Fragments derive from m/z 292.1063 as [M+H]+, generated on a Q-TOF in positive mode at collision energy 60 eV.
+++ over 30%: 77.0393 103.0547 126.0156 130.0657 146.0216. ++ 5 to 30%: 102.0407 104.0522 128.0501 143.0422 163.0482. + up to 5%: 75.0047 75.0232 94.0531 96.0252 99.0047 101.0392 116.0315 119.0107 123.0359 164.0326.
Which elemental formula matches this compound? C15H12F3N3. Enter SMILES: N(c1ccc(C(F)(F)F)cn1)C(C)c1ccc(C#N)cc1. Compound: 4-(1-{[5-(trifluoromethyl)pyridin-2-yl]amino}ethyl)benzonitrile.
